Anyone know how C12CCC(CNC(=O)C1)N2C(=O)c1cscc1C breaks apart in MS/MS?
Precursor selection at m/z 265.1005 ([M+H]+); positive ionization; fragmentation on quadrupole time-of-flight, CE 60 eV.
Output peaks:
strong (>30%): 125.006 97.011
medium (5-30%): 68.980
weak (<5%): 77.039
